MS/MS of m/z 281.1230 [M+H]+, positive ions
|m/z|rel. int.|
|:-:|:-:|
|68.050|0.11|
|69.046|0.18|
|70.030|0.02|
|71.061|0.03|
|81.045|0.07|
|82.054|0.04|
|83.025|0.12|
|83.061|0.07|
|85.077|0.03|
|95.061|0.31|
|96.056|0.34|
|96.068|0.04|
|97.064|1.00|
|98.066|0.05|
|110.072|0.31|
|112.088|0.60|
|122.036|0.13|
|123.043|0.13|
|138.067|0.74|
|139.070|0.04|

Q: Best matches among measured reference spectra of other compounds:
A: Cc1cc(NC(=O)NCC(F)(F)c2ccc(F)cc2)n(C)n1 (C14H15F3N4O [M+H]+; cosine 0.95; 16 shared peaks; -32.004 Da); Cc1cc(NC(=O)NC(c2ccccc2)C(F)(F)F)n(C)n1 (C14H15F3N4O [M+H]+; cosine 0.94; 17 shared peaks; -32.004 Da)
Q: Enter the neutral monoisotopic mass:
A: 280.1147
Q: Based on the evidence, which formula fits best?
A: C10H15F3N4O2
Q: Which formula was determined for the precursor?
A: C10H16F3N4O2+
Q: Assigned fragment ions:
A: 138.067 C6H8N3O+, 112.088 C5H10N3+, 110.072 C5H8N3+, 83.061 C4H7N2+, 69.046 C3H5N2+
Q: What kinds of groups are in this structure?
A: alcohol, urea, pyrazole, trifluoromethyl
Q: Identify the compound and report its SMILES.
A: Cc1cc(NC(=O)NCCC(O)C(F)(F)F)n(C)n1
Q: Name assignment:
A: 1-(1,3-dimethyl-1H-pyrazol-5-yl)-3-(4,4,4-trifluoro-3-hydroxybutyl)urea
Q: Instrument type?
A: Bruker timsTOF Pro 2
Q: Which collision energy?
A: 60 eV
Q: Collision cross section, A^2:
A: 163.3
